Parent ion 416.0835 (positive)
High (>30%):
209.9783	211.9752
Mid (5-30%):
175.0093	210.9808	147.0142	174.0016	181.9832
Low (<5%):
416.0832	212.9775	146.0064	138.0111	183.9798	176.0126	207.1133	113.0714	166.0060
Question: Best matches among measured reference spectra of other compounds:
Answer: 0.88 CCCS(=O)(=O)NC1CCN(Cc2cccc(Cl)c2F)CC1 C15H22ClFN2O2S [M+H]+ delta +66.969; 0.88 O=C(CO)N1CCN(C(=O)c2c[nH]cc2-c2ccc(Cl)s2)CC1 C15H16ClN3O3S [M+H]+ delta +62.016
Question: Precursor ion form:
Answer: [M+H]+
Question: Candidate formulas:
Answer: C10H23Cl2N3O10 (+0.4 ppm), C20H18ClN3O3S (+1.2 ppm), C17H19ClFN3O4S (-1.6 ppm), C16H11F2N9OS (-3.2 ppm), C12H25Cl2F2N3O2S2 (+7.0 ppm); 234 CHNOPSFCl formulas within 10 ppm
Question: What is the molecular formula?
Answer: C20H18ClN3O3S
Question: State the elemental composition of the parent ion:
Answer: C20H19ClN3O3S+
Question: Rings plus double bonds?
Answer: 13
Question: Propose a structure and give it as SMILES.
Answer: C1CN(C(=O)Oc2ccccc2)CCN1C(=O)c1c[nH]cc1-c1ccc(Cl)s1
Question: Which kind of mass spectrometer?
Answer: Bruker timsTOF Pro 2
Question: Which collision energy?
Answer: 20/40/60 eV combined
Question: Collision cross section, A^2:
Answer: 201.7
